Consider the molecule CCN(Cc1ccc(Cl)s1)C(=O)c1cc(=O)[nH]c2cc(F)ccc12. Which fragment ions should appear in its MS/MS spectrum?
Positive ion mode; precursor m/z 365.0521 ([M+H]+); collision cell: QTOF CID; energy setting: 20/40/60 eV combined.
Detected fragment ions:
ions = [
    (130.9720,0.39,"C5H4ClS+"),
    (134.0404,0.21,"C8H5FN+"),
    (146.0406,0.21,"C9H5FN+"),
    (162.0355,0.13,"C9H5FNO+"),
    (163.0432,0.29),
    (164.0508,0.32,"C9H7FNO+"),
    (178.0667,0.07),
    (189.0468,0.07),
    (190.0305,0.18,"C10H5FNO2+"),
    (205.0773,0.07,"C11H10FN2O+"),
    (247.0886,0.05,"C13H12FN2O2+"),
    (365.0532,1.00,"C17H15ClFN2O2S+")
]
Collision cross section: 181.0
